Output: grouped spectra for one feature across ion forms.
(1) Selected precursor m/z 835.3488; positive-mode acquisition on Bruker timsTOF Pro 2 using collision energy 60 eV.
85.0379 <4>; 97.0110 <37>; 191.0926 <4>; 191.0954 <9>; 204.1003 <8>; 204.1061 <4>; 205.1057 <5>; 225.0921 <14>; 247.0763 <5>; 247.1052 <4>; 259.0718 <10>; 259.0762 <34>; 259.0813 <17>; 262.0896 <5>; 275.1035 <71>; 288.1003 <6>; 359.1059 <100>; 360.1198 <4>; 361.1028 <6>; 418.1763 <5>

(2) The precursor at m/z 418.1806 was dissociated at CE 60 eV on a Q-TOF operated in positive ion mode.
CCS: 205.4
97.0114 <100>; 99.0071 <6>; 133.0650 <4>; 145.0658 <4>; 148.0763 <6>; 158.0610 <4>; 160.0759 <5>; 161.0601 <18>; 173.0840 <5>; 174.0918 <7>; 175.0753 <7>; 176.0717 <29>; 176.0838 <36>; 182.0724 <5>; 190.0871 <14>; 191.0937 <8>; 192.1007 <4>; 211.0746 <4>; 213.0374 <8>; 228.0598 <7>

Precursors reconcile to 417.1708 from 835.3488 as [2M+H]+, 417.1733 from 418.1806 as [M+H]+.
Question: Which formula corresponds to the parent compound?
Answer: C21H27N3O4S
Question: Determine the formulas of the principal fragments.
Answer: from the [2M+H]+ precursor, 359.1059 C18H19N2O4S+, 262.0896 C14H16NO2S+, 259.0718 C13H11N2O4+, 204.1003 C12H14NO2+, 97.0110 C5H5S+
Question: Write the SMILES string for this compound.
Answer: CCCNC(=O)NC(=O)CN1CCc2cc(OC)c(OC)cc2C1c1cccs1
